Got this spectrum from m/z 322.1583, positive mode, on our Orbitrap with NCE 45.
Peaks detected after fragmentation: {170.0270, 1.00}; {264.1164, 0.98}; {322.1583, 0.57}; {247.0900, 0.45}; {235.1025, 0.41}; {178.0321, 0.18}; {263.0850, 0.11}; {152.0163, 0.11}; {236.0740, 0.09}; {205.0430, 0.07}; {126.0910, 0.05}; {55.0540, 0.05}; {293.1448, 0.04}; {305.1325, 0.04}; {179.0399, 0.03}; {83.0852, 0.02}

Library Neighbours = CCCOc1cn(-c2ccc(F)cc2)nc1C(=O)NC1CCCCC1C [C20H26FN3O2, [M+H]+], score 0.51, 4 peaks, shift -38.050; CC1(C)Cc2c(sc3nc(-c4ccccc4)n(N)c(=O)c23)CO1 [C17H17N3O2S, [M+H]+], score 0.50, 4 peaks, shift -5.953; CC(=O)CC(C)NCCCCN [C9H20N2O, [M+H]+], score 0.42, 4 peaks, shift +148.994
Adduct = [M+H]+
Formula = C16H23N3O2S
Precursor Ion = C16H24N3O2S+
Name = 3-amino-6,6-dimethyl-2-pentyl-3,5,6,8-tetrahydro-4H-pyrano[4',3':4,5]thieno[2,3-d]pyrimidin-4-one
Smiles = CCCCCc1nc2sc3c(c2c(=O)n1N)CC(C)(C)OC3
